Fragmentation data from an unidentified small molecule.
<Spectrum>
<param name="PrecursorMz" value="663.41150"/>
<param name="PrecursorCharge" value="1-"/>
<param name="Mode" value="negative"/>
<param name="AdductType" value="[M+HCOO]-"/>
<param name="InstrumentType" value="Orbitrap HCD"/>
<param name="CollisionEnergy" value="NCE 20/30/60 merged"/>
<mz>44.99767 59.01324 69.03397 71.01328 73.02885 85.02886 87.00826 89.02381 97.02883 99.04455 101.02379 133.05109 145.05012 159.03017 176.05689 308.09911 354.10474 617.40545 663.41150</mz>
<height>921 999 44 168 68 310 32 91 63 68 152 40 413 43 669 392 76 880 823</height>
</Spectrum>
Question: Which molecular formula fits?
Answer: C36H58O8
Question: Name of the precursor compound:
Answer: Prosapogenin D
Question: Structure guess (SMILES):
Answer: CC1OC(OC2CCC3(C)C(CCC4(C)C3C=CC3=C5CC(C)(C)CCC5(CO)C(O)CC34C)C2(C)CO)C(O)C(O)C1O
